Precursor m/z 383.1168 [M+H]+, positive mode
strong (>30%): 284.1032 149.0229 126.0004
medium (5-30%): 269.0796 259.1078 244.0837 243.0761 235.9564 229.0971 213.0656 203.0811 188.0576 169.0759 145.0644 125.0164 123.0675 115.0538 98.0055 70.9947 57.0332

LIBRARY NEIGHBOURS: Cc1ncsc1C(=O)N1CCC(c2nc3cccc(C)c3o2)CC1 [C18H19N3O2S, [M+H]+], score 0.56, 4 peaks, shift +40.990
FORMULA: C19H18N4O3S
INSTRUMENT: Orbitrap ID-X
COLLISION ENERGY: 60% (normalized)
